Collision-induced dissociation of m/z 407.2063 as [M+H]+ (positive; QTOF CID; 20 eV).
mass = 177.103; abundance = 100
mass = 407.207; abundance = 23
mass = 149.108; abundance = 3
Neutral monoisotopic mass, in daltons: 406.1980
Empirical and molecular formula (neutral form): C21H25F3N4O
Q: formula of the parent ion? C21H26F3N4O+
Going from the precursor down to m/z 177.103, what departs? C11H13F3N2
Proposed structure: CCCn1ncc(C(=O)NC2CCN(c3ccc(C(F)(F)F)cc3)C2)c1C1CC1
